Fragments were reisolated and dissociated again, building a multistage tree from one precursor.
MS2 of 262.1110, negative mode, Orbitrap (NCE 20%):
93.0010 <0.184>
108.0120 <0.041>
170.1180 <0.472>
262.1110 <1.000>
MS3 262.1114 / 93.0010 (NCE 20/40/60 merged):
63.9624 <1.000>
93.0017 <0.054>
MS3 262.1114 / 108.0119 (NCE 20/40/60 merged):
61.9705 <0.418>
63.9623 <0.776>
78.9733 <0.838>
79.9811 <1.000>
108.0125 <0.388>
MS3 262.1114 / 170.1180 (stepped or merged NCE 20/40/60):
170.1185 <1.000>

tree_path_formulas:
C11H20NO4S-, minus C9H15NO2 gives C2H5O2S-
C11H20NO4S-, minus C9H14O2 gives C2H6NO2S-
C11H20NO4S-, minus C2H4O2S gives C9H16NO2-
State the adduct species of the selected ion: [M-H]-. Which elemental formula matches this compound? C11H21NO4S. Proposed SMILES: CCS(=O)(=O)NC(CC1CCCCC1)C(=O)O.
